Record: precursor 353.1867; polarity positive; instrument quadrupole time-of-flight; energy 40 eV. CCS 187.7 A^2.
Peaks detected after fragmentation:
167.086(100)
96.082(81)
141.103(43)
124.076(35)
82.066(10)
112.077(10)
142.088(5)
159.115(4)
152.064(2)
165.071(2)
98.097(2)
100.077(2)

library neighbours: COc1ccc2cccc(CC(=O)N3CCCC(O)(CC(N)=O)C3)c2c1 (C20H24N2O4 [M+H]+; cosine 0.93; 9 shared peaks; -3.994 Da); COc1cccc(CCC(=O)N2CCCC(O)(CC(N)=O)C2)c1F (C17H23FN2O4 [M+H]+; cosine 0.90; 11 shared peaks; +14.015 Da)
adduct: [M+H]+
candidate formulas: C21H24N2O3 (+2.1 ppm), C14H29N2O6P (+8.8 ppm), C26H24O (-9.3 ppm); 47 CHNOPSFCl formulas within 10 ppm
formula: C21H24N2O3
smiles: NC(=O)CC1(O)CCCN(C(=O)Cc2ccc(-c3ccccc3)cc2)C1
